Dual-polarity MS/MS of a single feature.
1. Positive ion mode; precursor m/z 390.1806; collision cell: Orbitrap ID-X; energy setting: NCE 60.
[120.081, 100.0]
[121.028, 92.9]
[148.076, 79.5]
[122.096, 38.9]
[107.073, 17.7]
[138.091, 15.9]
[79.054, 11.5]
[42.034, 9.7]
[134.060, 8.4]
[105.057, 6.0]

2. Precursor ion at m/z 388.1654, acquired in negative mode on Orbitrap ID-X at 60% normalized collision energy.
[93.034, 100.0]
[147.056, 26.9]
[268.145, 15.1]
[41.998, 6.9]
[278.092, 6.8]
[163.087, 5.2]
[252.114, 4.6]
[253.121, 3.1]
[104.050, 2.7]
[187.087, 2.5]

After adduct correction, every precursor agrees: 389.1733 from 390.1806 as [M+H]+, 389.1727 from 388.1654 as [M-H]-.
- Based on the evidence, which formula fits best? C23H23N3O3
- List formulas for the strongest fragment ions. from the [M+H]+ precursor, 148.076 C9H10NO+; 122.096 C8H12N+; 121.028 C7H5O2+; 120.081 C8H10N+; 107.073 C7H9N+
- Structure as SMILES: Cc1ccc(NC(=O)c2cccc(N(C)C)c2)cc1NC(=O)c1ccc(O)cc1
